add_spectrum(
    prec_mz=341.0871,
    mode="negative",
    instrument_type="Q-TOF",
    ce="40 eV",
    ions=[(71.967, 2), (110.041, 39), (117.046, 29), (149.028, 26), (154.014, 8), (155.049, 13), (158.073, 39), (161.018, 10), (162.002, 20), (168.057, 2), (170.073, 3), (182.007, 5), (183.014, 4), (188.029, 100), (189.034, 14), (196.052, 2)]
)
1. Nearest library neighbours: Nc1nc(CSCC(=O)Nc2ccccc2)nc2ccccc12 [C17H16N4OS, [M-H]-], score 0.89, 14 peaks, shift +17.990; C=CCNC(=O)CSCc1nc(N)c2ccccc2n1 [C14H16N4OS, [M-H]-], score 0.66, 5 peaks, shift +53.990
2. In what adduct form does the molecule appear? [M-H]-
3. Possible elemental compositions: C17H15FN4OS (-2.0 ppm), C22H15ClN2 (+5.8 ppm), C12H10F4N8 (-6.1 ppm), C9H16F2N6O4S (+6.4 ppm), C13H21Cl2FN2O3 (+8.9 ppm); 94 CHNOPSFCl formulas within 10 ppm
4. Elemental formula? C17H15FN4OS
5. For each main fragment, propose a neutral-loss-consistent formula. 188.029 C9H6N3S-, 162.002 C8H4NOS-, 158.073 C9H8N3-, 154.014 C7H5FNS-, 110.041 C6H5FN-
6. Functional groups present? amide; thioether; benzene ring; pyrimidine; aryl fluoride
7. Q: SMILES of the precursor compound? Nc1nc(CSCC(=O)Nc2cccc(F)c2)nc2ccccc12
